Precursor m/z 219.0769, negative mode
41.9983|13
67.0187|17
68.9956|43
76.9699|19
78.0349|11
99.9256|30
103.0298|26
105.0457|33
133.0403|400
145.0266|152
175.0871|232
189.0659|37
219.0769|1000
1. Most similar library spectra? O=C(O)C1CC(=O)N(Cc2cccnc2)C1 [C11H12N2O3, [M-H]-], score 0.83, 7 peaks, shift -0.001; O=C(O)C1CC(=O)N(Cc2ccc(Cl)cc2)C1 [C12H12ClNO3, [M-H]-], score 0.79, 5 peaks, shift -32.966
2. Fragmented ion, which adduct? [M-H]-
3. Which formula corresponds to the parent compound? C11H12N2O3
4. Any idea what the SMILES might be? c1ccc(CN2CC(C(=O)O)CC2=O)nc1
5. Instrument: Orbitrap ID-X, MSn scans merged into one pseudo-MS2
6. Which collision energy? NCE 20/30/40/60 merged
